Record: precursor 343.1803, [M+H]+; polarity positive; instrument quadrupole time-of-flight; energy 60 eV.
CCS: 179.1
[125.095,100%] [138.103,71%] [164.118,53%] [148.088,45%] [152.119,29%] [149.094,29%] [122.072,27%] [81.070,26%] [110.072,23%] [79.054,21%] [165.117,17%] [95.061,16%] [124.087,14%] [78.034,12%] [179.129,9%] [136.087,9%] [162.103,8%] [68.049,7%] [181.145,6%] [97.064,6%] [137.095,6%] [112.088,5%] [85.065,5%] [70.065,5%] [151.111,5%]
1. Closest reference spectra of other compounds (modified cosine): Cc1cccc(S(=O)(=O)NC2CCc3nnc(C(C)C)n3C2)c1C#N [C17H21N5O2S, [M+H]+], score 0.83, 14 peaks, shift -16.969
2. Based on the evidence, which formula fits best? C15H26N4O3S
3. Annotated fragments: 164.118 C9H14N3+; 148.088 C8H10N3+; 138.103 C7H12N3+
4. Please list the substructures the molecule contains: sulfonamide
5. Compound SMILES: CC(C)c1nnc2n1CC(NS(=O)(=O)CC1CCCCO1)CC2
6. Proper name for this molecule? 1-(oxan-2-yl)-N-[3-(propan-2-yl)-5H,6H,7H,8H-[1,2,4]triazolo[4,3-a]pyridin-6-yl]methanesulfonamide
